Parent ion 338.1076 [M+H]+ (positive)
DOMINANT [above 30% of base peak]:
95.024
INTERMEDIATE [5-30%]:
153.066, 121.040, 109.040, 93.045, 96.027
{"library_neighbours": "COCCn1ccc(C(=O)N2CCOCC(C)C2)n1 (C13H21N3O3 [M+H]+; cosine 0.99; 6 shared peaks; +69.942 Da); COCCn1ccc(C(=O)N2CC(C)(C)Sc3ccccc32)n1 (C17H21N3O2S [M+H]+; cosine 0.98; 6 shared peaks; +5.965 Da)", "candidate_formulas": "C16H17ClFN3O2 (+2.9 ppm), C11H18Cl2FN7 (+5.5 ppm), C10H17F5N3O2P (+7.3 ppm), C9H14ClF2N9O (+7.5 ppm); 74 CHNOPSFCl formulas within 10 ppm", "formula": "C16H17ClFN3O2", "fragments": "153.066 C7H9N2O2+, 121.040 C6H5N2O+, 109.040 C5H5N2O+, 95.024 C4H3N2O+, 93.045 C5H5N2+", "smiles": "n1c(C(=O)N2CCCc3cc(Cl)cc(F)c32)ccn1CCOC", "instrument": "Bruker timsTOF Pro 2", "collision_energy": "60 eV", "ccs": "176.3"}
